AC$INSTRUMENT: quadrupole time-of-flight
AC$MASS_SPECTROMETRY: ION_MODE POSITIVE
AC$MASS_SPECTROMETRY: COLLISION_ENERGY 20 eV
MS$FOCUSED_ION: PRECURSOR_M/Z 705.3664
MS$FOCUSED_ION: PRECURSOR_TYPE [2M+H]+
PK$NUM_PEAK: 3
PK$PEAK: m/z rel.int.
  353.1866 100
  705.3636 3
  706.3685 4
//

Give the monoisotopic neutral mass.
352.1787
Molecular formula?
C21H24N2O3
Propose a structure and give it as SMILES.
COC(C(=O)Nc1cccc(CN2CCCCC2=O)c1)c1ccccc1
